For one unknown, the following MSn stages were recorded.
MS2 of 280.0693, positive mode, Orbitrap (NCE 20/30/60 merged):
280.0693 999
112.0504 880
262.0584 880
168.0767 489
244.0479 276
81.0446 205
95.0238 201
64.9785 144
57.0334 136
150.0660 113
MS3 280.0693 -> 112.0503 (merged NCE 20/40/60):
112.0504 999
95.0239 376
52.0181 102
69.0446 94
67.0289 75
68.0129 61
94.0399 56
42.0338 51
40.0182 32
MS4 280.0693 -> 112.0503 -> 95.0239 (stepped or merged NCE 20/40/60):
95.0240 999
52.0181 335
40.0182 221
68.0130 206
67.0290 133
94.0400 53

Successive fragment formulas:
C8H15N3O6P+ -(C4H9O5P)-> C4H6N3O+ -(H3N)-> C4H3N2O+
{"adduct": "[M+H]+", "formula": "C8H14N3O6P", "class": "Diazines / Pyrimidines and pyrimidine derivatives", "name": "Cidofovir", "smiles": "Nc1ccn(CC(CO)OCP(=O)(O)O)c(=O)n1"}
